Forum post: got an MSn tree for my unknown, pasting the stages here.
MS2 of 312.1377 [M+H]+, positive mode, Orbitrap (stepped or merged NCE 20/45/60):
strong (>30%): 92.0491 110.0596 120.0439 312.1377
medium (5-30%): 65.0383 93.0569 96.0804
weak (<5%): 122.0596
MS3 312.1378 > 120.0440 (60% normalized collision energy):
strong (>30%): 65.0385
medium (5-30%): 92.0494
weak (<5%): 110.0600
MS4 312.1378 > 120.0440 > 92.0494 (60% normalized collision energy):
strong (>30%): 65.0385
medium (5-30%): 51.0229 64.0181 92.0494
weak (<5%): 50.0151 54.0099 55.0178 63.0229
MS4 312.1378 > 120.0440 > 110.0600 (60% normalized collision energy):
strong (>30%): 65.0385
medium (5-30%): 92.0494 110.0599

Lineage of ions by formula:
C14H22N3O3S+ -(C7H16N2O2S)-> C7H6NO+ -(CO)-> C6H6N+
- Deduce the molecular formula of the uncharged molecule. C14H21N3O3S
- Which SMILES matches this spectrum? O=C(NCC1CCN(S(C)(=O)=O)CC1)c1cccnc1C
